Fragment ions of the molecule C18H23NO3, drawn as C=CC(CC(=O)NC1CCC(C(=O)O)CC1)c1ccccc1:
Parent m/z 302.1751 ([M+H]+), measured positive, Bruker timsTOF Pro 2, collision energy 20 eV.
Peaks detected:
strong (>30%): 126.092 [C7H12NO+] 302.176 [C18H24NO3+]
medium (5-30%): 81.071 [C6H9+] 109.065 [C7H9O+] 127.076 [C7H11O2+] 133.102 [C10H13+] 144.102 [C7H14NO2+] 176.107 [C11H14NO+]
